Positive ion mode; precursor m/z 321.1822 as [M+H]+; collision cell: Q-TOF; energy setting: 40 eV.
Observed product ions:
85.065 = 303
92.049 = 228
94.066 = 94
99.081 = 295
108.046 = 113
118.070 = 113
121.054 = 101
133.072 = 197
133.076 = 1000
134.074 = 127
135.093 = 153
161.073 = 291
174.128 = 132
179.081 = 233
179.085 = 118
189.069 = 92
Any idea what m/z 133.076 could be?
C8H9N2+
Which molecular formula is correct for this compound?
C17H24N2O4
Number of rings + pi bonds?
7
SMILES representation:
CCC1(CC)C(OC)CC1N(C)C(=O)c1ccnc(C(=O)O)c1
Name:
4-[(2,2-diethyl-3-methoxycyclobutyl)(methyl)carbamoyl]pyridine-2-carboxylic acid
